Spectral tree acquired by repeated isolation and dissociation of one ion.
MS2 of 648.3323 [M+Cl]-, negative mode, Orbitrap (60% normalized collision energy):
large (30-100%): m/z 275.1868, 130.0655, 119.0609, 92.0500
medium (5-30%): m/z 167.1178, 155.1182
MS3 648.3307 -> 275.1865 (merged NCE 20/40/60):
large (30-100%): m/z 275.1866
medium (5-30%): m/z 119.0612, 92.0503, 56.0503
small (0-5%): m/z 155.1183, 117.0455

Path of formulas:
C36H47ClN5O4- -(C21H24ClNO3)-> C15H23N4O-
Top-ranked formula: C36H47N5O4. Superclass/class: Amino acids, peptides, and analogues. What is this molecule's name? indinavir. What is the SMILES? CC(C)(C)NC(=O)C1CN(Cc2cccnc2)CCN1CC(O)CC(Cc1ccccc1)C(=O)NC1c2ccccc2CC1O.
